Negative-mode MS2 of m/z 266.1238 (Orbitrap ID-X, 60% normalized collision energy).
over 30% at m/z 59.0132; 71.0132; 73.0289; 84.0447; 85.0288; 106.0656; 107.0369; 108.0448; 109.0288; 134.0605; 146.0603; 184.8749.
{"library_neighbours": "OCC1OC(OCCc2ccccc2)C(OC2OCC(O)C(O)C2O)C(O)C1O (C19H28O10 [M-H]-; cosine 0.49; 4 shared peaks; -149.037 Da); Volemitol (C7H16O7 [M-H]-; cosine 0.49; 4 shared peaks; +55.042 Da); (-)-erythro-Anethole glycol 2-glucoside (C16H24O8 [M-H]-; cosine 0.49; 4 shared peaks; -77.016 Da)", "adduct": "[M-H]-", "candidate_formulas": "C9H16F3N5O (+1.4 ppm), C10H21NO7 (-2.7 ppm), C7H21N7S2 (+4.1 ppm); 5 CHNOPSFCl formulas within 5 ppm", "formula": "C10H21NO7", "class": "Organooxygen compounds / Alcohols and polyols", "groups": "alcohol; secondary amine", "name": "voglibose", "smiles": "OCC(CO)NC1CC(O)(CO)C(O)C(O)C1O"}
